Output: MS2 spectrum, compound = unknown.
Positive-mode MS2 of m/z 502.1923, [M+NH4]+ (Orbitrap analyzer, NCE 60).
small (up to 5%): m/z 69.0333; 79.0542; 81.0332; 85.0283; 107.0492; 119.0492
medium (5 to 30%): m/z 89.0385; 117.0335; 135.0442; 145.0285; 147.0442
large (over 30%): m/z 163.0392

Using [M+NH4]+, the arithmetic 502.1923 - 18.0338 gives 484.1585 Da for M.
The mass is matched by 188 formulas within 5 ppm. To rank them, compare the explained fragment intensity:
C18H25ClN8O6 -0.2 ppm, 100%
C17H25N8O7P +0.2 ppm, 100%
C25H31Cl2FO4 +0.3 ppm, 100%
C22H28O12 +0.8 ppm, 100%
C23H32O7S2 -1.0 ppm, 100%
Coverage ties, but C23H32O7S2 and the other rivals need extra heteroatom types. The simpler C22H28O12 is right (+0.8 ppm; RDBE 9).
Product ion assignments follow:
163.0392 C9H7O3+, loss of C13H25NO9; caffeoyl acylium
147.0442 C9H7O2+, loss of C13H25NO10; coumaroyl acylium
145.0285 C9H5O2+, loss of C13H27NO10
135.0442 C8H7O2+, loss of C14H25NO10
117.0335 C8H5O+, loss of C14H27NO11
Cleaved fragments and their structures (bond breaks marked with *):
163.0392 *C(=O)C=Cc1ccc(O)c(O)c1
135.0442 *C=Cc1ccc(O)c(O)c1
Spectrum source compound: CC(COC1OC(COC(=O)C=Cc2ccc(O)c(O)c2)C(O)C(O)C1O)C1(O)COC(=O)C1, C22H28O12.
WARNING: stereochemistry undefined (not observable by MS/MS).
